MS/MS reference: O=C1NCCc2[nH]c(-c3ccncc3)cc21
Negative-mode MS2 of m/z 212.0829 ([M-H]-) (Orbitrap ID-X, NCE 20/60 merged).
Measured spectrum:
[41.998,198] <CNO->
[156.069,27] <C10H8N2->
[210.066,21]
[212.082,999] <C12H10N3O->
